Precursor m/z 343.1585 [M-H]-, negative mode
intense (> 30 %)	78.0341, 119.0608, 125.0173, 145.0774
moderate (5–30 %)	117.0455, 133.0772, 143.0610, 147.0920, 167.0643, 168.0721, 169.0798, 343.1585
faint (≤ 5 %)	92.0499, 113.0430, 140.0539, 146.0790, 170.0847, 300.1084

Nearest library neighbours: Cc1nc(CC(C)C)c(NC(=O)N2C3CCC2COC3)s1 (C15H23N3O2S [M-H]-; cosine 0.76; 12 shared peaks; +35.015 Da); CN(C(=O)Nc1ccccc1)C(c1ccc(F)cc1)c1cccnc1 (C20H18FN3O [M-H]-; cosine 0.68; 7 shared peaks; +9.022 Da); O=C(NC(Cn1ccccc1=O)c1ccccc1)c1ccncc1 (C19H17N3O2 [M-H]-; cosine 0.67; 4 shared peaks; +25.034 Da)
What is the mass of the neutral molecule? 344.1671
Formula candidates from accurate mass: C15H22F2N4O3 (-0.6 ppm), C18H24N4OS (-3.8 ppm), C13H30ClN2O4P (+7.6 ppm), C23H21FN2 (-9.0 ppm); 54 CHNOPSFCl formulas within 10 ppm
Elemental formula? C18H24N4OS
Inferred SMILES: Cc1nc(CC(C)C)c(NC(=O)N2CCCC2c2ccncc2)s1
Instrument: Bruker timsTOF Pro 2
Collision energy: 40 eV
CCS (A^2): 187.1
